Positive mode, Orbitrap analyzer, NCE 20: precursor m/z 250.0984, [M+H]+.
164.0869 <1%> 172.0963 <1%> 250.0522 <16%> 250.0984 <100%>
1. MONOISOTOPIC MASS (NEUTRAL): 249.0914
2. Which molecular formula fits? C12H12FN3O2
3. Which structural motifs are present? carboxylic acid; benzene ring; aryl fluoride
4. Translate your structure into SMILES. CC(C)c1nc(C(=O)O)nn1-c1ccccc1F
5. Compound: 1-(2-fluorophenyl)-5-(propan-2-yl)-1H-1,2,4-triazole-3-carboxylic acid
